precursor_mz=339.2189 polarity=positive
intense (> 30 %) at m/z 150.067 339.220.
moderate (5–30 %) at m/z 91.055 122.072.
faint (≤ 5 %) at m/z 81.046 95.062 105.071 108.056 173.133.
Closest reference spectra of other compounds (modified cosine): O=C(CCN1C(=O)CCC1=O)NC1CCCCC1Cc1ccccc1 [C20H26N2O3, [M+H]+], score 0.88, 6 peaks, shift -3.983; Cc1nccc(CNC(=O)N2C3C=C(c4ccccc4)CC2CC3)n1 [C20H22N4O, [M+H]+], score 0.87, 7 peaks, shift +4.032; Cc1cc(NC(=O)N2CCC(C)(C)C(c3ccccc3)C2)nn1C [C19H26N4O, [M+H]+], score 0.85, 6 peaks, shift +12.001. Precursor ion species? [M+H]+. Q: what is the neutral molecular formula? C20H26N4O. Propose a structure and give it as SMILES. CN(CC(=O)NC(c1ccccc1)C1CCCCC1)c1cnccn1. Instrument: Bruker timsTOF Pro 2. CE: stepped 20/40/60 eV. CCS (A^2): 185.3.
